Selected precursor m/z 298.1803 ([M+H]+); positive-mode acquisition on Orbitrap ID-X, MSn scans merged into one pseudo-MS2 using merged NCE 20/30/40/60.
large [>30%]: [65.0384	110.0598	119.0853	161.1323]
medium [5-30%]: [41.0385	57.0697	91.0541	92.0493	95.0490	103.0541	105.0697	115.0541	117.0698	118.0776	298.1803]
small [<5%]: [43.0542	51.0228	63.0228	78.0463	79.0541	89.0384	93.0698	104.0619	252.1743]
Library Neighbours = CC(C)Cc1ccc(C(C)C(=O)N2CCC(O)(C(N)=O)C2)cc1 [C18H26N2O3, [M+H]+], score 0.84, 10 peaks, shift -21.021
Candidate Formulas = C10H25FN5O2P (+0.1 ppm), C19H23NO2 (+0.5 ppm), C12H23N7S (-1.8 ppm), C13H29Cl2N3 (-2.8 ppm); 11 CHNOPSFCl formulas within 5 ppm
Formula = C19H23NO2
Name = ibuprofen piconol
Smiles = CC(C)Cc1ccc(C(C)C(=O)OCc2ccccn2)cc1
